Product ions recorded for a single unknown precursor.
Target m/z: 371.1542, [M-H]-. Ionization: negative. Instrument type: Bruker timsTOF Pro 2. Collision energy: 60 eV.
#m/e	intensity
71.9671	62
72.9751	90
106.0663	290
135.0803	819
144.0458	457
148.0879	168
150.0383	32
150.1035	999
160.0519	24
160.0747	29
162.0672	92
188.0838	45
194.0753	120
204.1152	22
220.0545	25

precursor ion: C19H23N4O2S-
formula: C19H24N4O2S
smiles: Cc1cccc(NC(=O)CSCC(=O)Nc2c3c(nn2C)CCCC3)c1
